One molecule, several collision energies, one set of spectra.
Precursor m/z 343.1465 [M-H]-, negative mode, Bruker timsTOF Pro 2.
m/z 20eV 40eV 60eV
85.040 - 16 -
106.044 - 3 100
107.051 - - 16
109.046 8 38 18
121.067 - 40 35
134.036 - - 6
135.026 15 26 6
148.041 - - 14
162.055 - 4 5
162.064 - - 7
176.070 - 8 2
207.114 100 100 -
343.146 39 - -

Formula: C19H21FN2O3
Name: 2-(4-fluorophenyl)-N-{2-[(4-methoxy-2-methylphenyl)formamido]ethyl}acetamide
Smiles: COc1ccc(C(=O)NCCNC(=O)Cc2ccc(F)cc2)c(C)c1
